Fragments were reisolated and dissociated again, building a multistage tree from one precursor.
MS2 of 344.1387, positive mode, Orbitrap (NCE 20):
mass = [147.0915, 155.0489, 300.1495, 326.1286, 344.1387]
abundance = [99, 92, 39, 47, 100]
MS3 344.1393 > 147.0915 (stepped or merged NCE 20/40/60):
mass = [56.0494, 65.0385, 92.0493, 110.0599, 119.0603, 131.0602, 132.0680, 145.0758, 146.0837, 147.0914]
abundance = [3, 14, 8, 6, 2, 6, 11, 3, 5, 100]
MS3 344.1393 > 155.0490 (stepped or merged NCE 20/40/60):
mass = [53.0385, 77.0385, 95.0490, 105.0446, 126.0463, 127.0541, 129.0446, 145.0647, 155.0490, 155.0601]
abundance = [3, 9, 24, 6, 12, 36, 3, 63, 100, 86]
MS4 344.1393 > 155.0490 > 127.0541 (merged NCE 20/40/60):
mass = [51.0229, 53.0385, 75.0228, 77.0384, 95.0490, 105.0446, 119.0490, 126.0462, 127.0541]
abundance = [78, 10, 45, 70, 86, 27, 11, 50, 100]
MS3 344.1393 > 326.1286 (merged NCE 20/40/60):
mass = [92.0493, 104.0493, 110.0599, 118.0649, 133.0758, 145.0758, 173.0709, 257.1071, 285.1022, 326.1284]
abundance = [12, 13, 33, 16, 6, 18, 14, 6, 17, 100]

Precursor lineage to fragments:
C21H18N3O2+ -(C12H7NO2)-> C9H11N2+
C21H18N3O2+ -(C10H11N3O)-> C11H7O+ -(CO)-> C10H7+
C21H18N3O2+ -(H2O)-> C21H16N3O+
{"adduct": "[M+H]+", "formula": "C21H17N3O2", "smiles": "Cc1nc2cccc(C)n2c(=O)c1NC(=O)c1ccc2ccccc2c1"}
